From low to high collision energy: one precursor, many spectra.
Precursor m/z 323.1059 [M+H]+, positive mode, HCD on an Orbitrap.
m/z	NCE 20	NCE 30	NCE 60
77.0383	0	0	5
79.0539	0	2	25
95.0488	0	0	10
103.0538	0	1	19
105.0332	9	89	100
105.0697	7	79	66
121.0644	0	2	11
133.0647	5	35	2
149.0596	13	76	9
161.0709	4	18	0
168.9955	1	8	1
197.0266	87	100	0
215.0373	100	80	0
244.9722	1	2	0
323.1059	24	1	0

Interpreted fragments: 197.0266 C9H9O3S+; 133.0647 C9H9O+; 121.0644 C8H9O+; 105.0697 C8H9+; 105.0332 C7H5O+; 103.0538 C8H7+; 95.0488 C6H7O+; 79.0539 C6H7+. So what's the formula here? C15H18N2O4S. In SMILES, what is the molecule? CC(C)c1cc(NS(=O)(=O)c2cccc3c2OCCC3)no1.
